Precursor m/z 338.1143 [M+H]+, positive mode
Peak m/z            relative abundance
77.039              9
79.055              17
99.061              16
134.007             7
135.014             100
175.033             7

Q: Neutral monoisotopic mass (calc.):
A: 337.1060
Q: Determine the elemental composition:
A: C16H17F2N3OS
Q: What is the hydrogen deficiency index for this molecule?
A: 9
Q: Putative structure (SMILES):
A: O=C(NCc1nc(-c2ccccn2)cs1)C1(C(F)F)CCCC1
Q: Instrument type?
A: Bruker timsTOF Pro 2
Q: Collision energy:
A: 60 eV
Q: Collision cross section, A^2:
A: 172.2
